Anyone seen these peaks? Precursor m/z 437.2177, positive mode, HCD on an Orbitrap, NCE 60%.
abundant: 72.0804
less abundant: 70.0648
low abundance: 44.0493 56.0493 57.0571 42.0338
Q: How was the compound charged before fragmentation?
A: [M+H]+
Q: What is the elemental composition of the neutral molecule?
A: C24H28N4O4
Q: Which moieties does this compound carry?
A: amide; methoxy; tertiary amine; benzene ring; pyrazole
Q: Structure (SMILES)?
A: COc1ccc2c(c1)CC(C(=O)Nc1ccc(-c3cn[nH]c3)cc1OCCN(C)C)CO2
Q: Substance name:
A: chroman 1
